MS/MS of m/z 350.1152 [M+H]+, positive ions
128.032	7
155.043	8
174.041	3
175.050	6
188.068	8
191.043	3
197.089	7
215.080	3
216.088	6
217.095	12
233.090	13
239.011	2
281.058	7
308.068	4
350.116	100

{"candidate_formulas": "C14H18F3N3O2S (+2.1 ppm), C10H18F3N3O7 (-5.0 ppm), C11H19N5O6S (+6.6 ppm), C9H25ClN5O3PS (-7.2 ppm), C9H16F5N7S (-8.3 ppm); 89 CHNOPSFCl formulas within 10 ppm", "formula": "C14H18F3N3O2S", "fragments": "308.068 C11H13F3N3O2S+, 281.058 C10H12F3N2O2S+, 217.095 C10H12F3N2+", "smiles": "O=S(=O)(c1cnc(N2CCCC2)c(C(F)(F)F)c1)N1CCCC1", "name": "2-(pyrrolidin-1-yl)-5-(pyrrolidine-1-sulfonyl)-3-(trifluoromethyl)pyridine", "instrument": "Bruker timsTOF Pro 2", "collision_energy": "stepped 20/40/60 eV", "ccs": "177.0"}
